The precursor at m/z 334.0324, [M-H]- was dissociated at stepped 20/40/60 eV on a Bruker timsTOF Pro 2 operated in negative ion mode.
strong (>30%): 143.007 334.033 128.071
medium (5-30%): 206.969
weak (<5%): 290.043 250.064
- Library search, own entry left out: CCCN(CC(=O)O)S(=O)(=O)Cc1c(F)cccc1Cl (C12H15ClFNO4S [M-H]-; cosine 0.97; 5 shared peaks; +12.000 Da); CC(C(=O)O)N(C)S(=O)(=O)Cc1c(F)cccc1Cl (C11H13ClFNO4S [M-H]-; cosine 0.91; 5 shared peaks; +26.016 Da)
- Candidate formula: C13H15ClFNO4S
- Identify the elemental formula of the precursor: C13H14ClFNO4S-
- Please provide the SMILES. O=C(O)C1CCCCN1S(=O)(=O)Cc1c(F)cccc1Cl
